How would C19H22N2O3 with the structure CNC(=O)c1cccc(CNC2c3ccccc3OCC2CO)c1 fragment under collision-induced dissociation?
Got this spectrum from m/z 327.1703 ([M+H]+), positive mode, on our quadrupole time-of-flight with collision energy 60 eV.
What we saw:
105.070 100; 107.049 77; 133.065 61; 119.049 25; 91.055 23; 77.039 20; 79.053 14; 131.050 13; 103.054 11; 104.058 8; 115.053 8; 145.065 7; 148.075 6; 127.057 4; 117.073 4; 120.081 2; 146.061 2
Collision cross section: 174.3
